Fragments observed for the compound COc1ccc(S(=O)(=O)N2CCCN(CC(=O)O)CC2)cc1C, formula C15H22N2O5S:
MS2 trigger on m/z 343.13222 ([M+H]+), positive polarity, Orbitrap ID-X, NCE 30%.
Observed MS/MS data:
  343.13184; 0.15
  297.12717; 1.00
  185.02699; 0.38
  112.09920; 0.32
